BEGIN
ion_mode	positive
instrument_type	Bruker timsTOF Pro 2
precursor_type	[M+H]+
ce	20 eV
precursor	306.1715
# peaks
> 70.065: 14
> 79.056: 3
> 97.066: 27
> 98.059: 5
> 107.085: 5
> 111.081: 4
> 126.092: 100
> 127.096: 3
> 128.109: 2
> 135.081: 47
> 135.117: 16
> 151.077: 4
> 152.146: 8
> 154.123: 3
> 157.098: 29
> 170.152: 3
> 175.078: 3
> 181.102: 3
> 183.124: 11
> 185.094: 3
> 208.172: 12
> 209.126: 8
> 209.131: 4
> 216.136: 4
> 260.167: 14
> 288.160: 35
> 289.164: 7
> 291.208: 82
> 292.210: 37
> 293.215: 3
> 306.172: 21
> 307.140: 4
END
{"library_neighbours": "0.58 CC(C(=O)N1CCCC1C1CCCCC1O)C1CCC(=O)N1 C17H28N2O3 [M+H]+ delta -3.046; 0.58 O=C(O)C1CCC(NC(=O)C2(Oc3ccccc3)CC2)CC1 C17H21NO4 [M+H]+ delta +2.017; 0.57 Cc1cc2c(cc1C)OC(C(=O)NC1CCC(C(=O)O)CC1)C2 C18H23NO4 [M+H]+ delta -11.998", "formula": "C17H23NO4", "fragments": "288.160 C17H22NO3+, 135.081 C9H11O+, 126.092 C7H12NO+", "groups": "amide, alcohol, benzene ring", "smiles": "CC(Oc1cccc(CO)c1)C(=O)N1CC2(CCCOC2)C1"}
